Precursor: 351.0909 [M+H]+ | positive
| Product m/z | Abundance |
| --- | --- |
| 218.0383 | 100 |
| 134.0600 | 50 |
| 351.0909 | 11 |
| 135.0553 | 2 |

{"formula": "C18H14N4O2S", "fragments": "218.0383 C10H8N3OS+; 134.0600 C8H8NO+", "smiles": "COc1ccc(C2Nn3c(nnc3-c3cc4ccccc4o3)S2)cc1", "instrument": "Orbitrap ID-X", "collision_energy": "20% (normalized)"}
